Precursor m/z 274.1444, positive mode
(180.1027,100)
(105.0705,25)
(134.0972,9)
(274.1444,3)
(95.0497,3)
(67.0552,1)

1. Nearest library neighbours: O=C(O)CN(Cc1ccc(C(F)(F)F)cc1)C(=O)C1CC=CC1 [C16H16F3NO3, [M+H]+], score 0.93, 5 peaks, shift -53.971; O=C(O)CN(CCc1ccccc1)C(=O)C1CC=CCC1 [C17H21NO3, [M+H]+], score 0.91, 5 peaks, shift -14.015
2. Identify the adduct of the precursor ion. [M+H]+
3. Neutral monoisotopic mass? 273.1365
4. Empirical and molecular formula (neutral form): C16H19NO3
5. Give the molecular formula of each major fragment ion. 180.1027 C10H14NO2+; 134.0972 C9H12N+; 105.0705 C8H9+
6. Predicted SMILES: O=C(O)CN(CCc1ccccc1)C(=O)C1CC=CC1
7. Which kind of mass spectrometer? Bruker timsTOF Pro 2
8. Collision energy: 20 eV
9. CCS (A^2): 159.1
